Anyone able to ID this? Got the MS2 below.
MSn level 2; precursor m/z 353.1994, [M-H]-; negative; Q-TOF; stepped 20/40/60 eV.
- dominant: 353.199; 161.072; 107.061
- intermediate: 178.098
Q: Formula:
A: C20H26N4O2
Q: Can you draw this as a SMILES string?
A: CCN(C)C(C(=O)NCCC(=O)Nc1cccc(C)n1)c1ccccc1
Q: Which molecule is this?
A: 3-{2-[ethyl(methyl)amino]-2-phenylacetamido}-N-(6-methylpyridin-2-yl)propanamide
